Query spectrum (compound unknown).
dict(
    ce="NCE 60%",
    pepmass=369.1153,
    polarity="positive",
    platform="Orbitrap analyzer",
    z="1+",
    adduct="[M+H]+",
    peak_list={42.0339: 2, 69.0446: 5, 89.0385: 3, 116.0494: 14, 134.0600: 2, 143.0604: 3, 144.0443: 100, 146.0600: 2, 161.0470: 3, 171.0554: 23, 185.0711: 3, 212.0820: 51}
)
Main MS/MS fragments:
212.0820 C12H10N3O+; 171.0554 C10H7N2O+; 143.0604 C9H7N2+; 116.0494 C8H6N+
What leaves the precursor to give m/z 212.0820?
C7H5F2NO
Molecular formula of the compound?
C19H14F2N4O2
Which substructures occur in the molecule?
amide; benzene ring; indole; aryl fluoride
Top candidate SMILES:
Cc1nnc(-c2cc3ccccc3n2CC(=O)Nc2ccc(F)cc2F)o1
